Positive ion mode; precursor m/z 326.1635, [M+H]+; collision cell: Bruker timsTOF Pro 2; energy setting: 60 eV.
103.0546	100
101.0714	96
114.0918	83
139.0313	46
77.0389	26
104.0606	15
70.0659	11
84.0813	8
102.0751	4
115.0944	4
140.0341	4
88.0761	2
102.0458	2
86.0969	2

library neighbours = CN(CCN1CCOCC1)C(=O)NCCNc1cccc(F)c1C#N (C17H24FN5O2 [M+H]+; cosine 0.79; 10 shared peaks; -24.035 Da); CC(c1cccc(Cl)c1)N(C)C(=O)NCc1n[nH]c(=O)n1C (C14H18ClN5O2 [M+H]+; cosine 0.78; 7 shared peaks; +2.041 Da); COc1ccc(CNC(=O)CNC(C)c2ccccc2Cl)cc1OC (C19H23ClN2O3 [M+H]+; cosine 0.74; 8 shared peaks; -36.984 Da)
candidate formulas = C12H25FN3O4P (-1.4 ppm), C16H24ClN3O2 (+1.6 ppm), C15H24N3O3P (+2.1 ppm), C11H25Cl2N7 (+4.2 ppm), C17H27NOS2 (+8.7 ppm); 32 CHNOPSFCl formulas within 10 ppm
formula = C16H24ClN3O2
fragments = 139.0313 C8H8Cl+; 114.0918 C6H12NO+; 103.0546 C8H7+; 101.0714 C4H9N2O+; 77.0389 C6H5+
diagnostic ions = 77.0389 = phenyl
smiles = C(CN(C)C(=O)NC(C)c1cccc(Cl)c1)N1CCOCC1
